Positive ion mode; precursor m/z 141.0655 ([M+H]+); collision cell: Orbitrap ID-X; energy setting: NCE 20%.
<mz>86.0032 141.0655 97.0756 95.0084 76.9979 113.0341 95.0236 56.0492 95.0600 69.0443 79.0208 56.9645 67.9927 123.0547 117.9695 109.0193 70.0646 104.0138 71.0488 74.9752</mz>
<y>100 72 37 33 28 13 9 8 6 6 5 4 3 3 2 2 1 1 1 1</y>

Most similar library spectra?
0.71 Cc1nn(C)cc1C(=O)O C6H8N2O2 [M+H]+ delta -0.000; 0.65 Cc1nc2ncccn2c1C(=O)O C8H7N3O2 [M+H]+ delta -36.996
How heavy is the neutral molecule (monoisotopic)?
140.0586
What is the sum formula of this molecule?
C6H8N2O2
